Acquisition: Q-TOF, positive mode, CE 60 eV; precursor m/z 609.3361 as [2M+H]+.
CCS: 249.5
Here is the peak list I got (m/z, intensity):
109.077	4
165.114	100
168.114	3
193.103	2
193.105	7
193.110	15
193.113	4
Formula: C14H20N6O2
Fragments: 193.110 C9H13N4O+; 165.114 C8H13N4+; 109.077 C6H9N2+
Rdbe: 8
Smiles: CCCc1noc(CN2CCN(c3cnn(C)c3)C(=O)C2)n1
